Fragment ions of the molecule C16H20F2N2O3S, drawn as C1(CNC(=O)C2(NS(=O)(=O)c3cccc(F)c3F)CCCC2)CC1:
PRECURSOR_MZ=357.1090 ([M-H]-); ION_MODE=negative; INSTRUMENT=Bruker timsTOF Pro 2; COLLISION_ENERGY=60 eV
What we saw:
above 30% of base peak: 77.9657 [NO2S-] 113.0206 [C6H3F2-] 128.0320 191.9935 [C6H4F2NO2S-]. 5-30%: 93.0143 [C6H2F-] 135.0365 171.9872 [C6H3FNO2S-] 238.0346 [C11H9FNO2S-].
